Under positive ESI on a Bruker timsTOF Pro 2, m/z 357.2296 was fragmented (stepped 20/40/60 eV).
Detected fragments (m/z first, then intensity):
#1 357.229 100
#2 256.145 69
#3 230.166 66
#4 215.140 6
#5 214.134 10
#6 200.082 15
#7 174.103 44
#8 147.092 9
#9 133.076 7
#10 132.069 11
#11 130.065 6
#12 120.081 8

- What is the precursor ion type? [M+H]+
- State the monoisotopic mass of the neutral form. 356.2212
- Formula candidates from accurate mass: C20H28N4O2 (+3.1 ppm), C15H26F2N8 (-7.1 ppm), C17H34F2O3S (+7.4 ppm), C14H33ClN4O4 (+9.2 ppm); 34 CHNOPSFCl formulas within 10 ppm
- Anyone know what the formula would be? C20H28N4O2
- Annotation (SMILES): Cc1cccc(-n2nc(C(C)(C)C)cc2NC(=O)NC2CCOCC2)c1
